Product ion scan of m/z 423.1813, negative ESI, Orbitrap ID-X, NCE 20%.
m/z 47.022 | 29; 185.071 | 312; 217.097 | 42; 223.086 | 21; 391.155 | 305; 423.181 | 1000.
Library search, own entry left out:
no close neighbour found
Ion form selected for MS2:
[M-H]-
Molecular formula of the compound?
C26H24N4O2
2D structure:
c1ccc2[nH]c(C(NC(=O)c3cc4ccccc4n3CCOC)c3ccccc3)nc2c1
